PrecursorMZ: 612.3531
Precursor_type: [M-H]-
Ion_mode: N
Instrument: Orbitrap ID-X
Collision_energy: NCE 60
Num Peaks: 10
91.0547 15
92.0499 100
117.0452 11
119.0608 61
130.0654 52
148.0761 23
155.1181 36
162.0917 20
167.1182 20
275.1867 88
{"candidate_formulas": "C28H56NO11P (+2.1 ppm), C23H49ClF5N9O2 (-2.3 ppm), C30H55Cl2F2N3O3 (+2.5 ppm), C24H53ClF4N7O2P (-3.1 ppm), C36H47N5O4 (-4.0 ppm); 123 CHNOPSFCl formulas within 5 ppm", "formula": "C36H47N5O4", "precursor_ion": "C36H46N5O4-", "fragments": "275.1867 C15H23N4O-, 119.0608 C7H7N2-, 92.0499 C6H6N-", "class": "Carboxylic acids and derivatives / Amino acids, peptides, and analogues", "smiles": "CC(C)(C)NC(=O)C1CN(Cc2cccnc2)CCN1CC(O)CC(Cc1ccccc1)C(=O)NC1c2ccccc2CC1O", "name": "indinavir"}
